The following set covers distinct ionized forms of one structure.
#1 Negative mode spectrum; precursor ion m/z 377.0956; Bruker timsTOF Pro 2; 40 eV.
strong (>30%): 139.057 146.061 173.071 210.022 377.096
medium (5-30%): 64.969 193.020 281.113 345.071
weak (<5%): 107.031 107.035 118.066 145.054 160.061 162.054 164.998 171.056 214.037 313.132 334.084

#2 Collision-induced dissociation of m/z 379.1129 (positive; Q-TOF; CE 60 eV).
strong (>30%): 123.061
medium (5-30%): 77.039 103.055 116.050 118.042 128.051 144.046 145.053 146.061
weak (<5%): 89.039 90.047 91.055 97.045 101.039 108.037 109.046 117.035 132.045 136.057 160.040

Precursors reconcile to 378.1029 from 377.0956 as [M-H]-, 378.1056 from 379.1129 as [M+H]+.
Q: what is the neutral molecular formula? C18H19FN2O4S. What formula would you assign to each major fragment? from the [M-H]- precursor, 345.071 C17H14FN2O3S-, 210.022 C9H8NO3S-, 146.061 C9H8NO-, 139.057 C8H8FO-, 64.969 HO2S-. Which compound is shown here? N-{[4-fluoro-3-(methoxymethyl)phenyl]methyl}-1-oxo-1,2,3,4-tetrahydroisoquinoline-7-sulfonamide. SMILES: COCc1cc(CNS(=O)(=O)c2ccc3c(c2)C(=O)NCC3)ccc1F.
